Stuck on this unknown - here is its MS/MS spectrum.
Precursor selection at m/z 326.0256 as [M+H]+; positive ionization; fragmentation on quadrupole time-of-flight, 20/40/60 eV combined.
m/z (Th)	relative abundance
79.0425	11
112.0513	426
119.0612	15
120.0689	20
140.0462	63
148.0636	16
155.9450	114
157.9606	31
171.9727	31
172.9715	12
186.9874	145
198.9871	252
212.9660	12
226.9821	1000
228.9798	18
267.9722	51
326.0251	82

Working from [M+H]+: M = 326.0256 - 1.0073 = 325.0183 Da.
The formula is C11H12BrN5O2 (+2.7 ppm, RDBE 8).
Proposed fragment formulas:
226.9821 C8H8BrN2O+, loss of C3H5N3O
198.9871 C7H8BrN2+, loss of C4H5N3O2
186.9874 C6H8BrN2+, loss of C5H5N3O2
157.9606 C5H5BrN+, loss of C6H8N4O2
155.9450 C5H3BrN+, loss of C6H10N4O2
140.0462 C5H6N3O2+, loss of C6H7BrN2
112.0513 C4H6N3O+, loss of C7H7BrN2O
Output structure C(C(=O)N(C)c1cc(Br)ccn1)n1ncn(C)c1=O, formula C11H12BrN5O2.
